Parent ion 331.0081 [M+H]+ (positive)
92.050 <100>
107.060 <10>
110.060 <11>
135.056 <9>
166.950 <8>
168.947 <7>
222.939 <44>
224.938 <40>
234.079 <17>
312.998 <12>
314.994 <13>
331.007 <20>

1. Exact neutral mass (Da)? 330.0004
2. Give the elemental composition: C15H11BrN2O2
3. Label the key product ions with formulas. 312.998 C15H10BrN2O+; 234.079 C15H10N2O+; 222.939 C9H4BrO2+; 107.060 C6H7N2+; 92.050 C6H6N+
4. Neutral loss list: H2O (water) to 312.998
5. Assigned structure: O=C(NCc1cccnc1)c1cc2cc(Br)ccc2o1
6. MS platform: Bruker timsTOF Pro 2
7. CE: 40 eV
8. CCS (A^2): 177.3
